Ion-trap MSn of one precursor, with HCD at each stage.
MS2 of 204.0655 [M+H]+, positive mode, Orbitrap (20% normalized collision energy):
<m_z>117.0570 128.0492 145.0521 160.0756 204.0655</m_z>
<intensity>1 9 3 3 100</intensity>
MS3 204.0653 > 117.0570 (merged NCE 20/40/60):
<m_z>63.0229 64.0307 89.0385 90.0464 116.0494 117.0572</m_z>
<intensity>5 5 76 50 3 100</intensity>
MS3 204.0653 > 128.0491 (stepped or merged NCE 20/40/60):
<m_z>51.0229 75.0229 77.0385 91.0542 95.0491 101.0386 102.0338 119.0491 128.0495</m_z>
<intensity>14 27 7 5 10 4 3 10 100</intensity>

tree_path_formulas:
C11H10NO3+ -(C3H3O3)-> C8H7N+
C11H10NO3+ -(C2H4O3)-> C9H6N+
{"formula": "C11H9NO3", "smiles": "COc1cnc2ccccc2c1C(=O)O", "name": "3-methoxyquinoline-4-carboxylic acid"}
